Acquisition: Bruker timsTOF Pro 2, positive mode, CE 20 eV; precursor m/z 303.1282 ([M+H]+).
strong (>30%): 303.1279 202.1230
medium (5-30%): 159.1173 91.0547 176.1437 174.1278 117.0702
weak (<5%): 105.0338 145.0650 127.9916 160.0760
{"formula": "C15H18N4OS", "smiles": "CC1(C)CC(c2ccccc2)N(C(=O)Nc2cnns2)C1", "name": "4,4-dimethyl-2-phenyl-N-(1,2,3-thiadiazol-5-yl)pyrrolidine-1-carboxamide"}
